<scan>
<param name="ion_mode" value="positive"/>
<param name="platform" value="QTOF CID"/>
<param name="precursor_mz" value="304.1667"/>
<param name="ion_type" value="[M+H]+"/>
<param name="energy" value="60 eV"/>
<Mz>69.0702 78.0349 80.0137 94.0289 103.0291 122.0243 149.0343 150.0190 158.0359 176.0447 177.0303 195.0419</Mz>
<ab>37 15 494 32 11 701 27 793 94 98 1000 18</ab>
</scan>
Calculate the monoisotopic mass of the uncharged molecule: 303.1583
Assign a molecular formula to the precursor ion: C16H22N3O3+
Fragment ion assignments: 177.0303 C8H5N2O3+, 176.0447 C8H6N3O2+, 158.0359 C8H4N3O+
State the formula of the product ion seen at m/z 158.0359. C8H4N3O+
Neutral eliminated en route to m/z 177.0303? C8H17N
Predicted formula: C16H21N3O3
Q: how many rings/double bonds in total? 8
Detected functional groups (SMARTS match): amide, furan, pyrimidine, long alkyl chain
Suggested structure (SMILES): Cc1oc2nc[nH]c(=O)c2c1C(=O)NC1CCCCCCC1
